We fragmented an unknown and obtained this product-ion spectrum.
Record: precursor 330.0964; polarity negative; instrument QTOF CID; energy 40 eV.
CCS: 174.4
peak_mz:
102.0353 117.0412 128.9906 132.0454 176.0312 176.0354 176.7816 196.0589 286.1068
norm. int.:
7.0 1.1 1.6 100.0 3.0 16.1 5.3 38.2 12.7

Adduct [M-H]- -> M = 330.0964 + 1.0073 = 331.1037 Da
Formula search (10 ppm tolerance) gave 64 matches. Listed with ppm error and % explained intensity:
C15H16F3NO4 +1.6 ppm, 96%
C13H13N7O4 +2.3 ppm, 96%
C11H18N5O5P -2.7 ppm, 97%
C13H21N3O3S2 +3.8 ppm, 97%
C15H19F2NO3S -5.1 ppm, 97%
Fragment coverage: C15H16F3NO4 equals C11H18N5O5P. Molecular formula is C15H16F3NO4 (+1.6 ppm, RDBE 7).
Fragment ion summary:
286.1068 C14H15F3NO2-, loss of carbon dioxide (CO2)
196.0589 C7H9F3NO2-, loss of C8H6O2
176.0354 C9H6NO3-, loss of C6H9F3O
132.0454 C8H6NO-, loss of C7H9F3O3
102.0353 C7H4N-, loss of C8H11F3O4
Give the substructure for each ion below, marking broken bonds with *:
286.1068 *c1cccc(CNC(=O)C2(C(F)(F)F)CCOCC2)c1
196.0589 *NC(=O)C1(C(F)(F)F)CCOCC1
176.0354 *C(=O)NCc1cccc(C(=O)O)c1
102.0353 *NCc1cccc(*)c1
Identity: 3-({[4-(trifluoromethyl)oxan-4-yl]formamido}methyl)benzoic acid, C15H16F3NO4, structure O=C(O)c1cccc(CNC(=O)C2(C(F)(F)F)CCOCC2)c1.
